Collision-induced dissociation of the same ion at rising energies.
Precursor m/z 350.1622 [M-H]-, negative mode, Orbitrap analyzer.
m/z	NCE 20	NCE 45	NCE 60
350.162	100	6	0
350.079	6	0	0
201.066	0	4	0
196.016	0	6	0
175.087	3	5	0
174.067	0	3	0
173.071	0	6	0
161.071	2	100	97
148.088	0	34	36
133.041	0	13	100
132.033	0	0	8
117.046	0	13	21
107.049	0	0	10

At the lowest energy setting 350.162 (C19H20N5O2-) is the base peak; at the highest, 133.041 (C7H5N2O-) is.
Formula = C19H21N5O2
Smiles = CCn1c(=O)n(CC(=O)Nc2cnc(CC3CC3)nc2)c2ccccc21
